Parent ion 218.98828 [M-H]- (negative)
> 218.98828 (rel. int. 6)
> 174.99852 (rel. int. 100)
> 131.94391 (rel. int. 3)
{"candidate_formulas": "C7H9O4PS (-1.6 ppm), C8H9ClO3S (-2.4 ppm), C5H7ClF2O5 (+2.5 ppm), C5H3F2N4O2P (-2.8 ppm), C9HF5O (+3.6 ppm); 10 CHNOPSFCl formulas within 5 ppm", "formula": "C8H9ClO3S", "fragments": "174.99852 C7H8ClOS-; 131.94391 C4HClOS-", "neutral_losses": "CO2 (carbon dioxide) to 174.99852", "smiles": "CC(C)Oc1cc(C(=O)O)sc1Cl", "instrument": "Orbitrap ID-X", "collision_energy": "NCE 15%"}
